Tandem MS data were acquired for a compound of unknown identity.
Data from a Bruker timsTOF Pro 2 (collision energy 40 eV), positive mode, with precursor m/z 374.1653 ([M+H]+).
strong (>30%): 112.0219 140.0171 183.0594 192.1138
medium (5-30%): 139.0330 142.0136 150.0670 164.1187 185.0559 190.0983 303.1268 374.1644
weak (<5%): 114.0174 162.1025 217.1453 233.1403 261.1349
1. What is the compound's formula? C18H23N5O2S
2. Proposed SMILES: CCc1ncc(C(=O)N2CCOC(c3ccnc(N4CCCC4)n3)C2)s1
